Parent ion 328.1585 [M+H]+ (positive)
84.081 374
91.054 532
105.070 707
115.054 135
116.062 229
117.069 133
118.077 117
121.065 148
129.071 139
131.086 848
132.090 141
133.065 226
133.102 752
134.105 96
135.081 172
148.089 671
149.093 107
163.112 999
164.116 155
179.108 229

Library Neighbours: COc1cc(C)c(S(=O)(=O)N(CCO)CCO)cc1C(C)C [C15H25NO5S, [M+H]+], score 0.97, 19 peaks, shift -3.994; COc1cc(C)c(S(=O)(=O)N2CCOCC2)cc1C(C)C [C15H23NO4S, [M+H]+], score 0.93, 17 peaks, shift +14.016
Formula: C16H25NO4S
Diagnostic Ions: 91.054 = benzyl/tropylium
Smiles: COc1cc(C)c(S(=O)(=O)NCC2CCCO2)cc1C(C)C
Instrument: Bruker timsTOF Pro 2
Collision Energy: 40 eV
Ccs: 178.5
